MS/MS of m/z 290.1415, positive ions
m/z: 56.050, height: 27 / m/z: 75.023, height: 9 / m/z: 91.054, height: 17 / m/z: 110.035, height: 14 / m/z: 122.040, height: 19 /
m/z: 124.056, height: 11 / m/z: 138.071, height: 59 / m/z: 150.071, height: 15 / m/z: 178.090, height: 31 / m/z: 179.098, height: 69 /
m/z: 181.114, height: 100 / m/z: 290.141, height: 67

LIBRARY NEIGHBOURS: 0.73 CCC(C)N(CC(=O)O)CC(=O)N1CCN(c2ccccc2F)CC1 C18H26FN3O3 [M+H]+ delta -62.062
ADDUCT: [M+H]+
NEUTRAL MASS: 289.1339
CANDIDATE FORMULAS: C14H16FN5O (+1.2 ppm), C16H20ClN3 (-1.2 ppm), C14H24FNS2 (+2.8 ppm), C11H17F2N5O2 (-2.8 ppm), C12H21FN3O2P (-4.6 ppm); 8 CHNOPSFCl formulas within 5 ppm
FORMULA: C14H16FN5O
PRECURSOR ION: C14H17FN5O+
FRAGMENTS: 181.114 C10H14FN2+, 179.098 C10H12FN2+, 178.090 C10H11FN2+, 150.071 C9H9FN+, 138.071 C8H9FN+, 122.040 C7H5FN+, 110.035 C4H4N3O+, 56.050 C3H6N+
RDBE: 9
GROUPS: amide, aniline nitrogen, benzene ring, piperazine, aryl fluoride
SMILES: c1cccc(F)c1N1CCN(C(=O)Cn2cncn2)CC1
INSTRUMENT: Orbitrap ID-X, MSn scans merged into one pseudo-MS2
COLLISION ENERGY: NCE 20/30/40/60 merged
